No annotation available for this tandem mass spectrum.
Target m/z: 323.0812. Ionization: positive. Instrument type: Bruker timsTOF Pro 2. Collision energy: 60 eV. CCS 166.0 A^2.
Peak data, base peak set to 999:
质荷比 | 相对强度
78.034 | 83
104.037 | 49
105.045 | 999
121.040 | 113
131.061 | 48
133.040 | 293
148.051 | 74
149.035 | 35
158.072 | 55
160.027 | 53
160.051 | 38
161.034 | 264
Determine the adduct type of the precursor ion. [M+H]+. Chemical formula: C13H14N4O4S. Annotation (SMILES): CCS(=O)(=O)CCc1noc(-c2cccc3[nH]c(=O)[nH]c23)n1.
